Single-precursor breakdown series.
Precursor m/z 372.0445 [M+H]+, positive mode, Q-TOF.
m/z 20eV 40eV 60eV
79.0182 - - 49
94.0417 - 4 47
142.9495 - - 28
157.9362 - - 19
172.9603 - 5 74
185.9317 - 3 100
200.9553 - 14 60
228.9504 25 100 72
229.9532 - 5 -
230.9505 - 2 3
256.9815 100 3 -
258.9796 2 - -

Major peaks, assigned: 256.9815 C10H10BrO3+; 228.9504 C8H6BrO3+; 200.9553 C7H6BrO2+; 172.9603 C6H6BrO+; 79.0182 C5H3O+. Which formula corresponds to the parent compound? C15H18BrNO5. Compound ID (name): 2-[1-(3-bromo-4-ethoxy-5-methoxyphenyl)-N-cyclopropylformamido]acetic acid. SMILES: CCOc1c(Br)cc(C(=O)N(CC(=O)O)C2CC2)cc1OC.
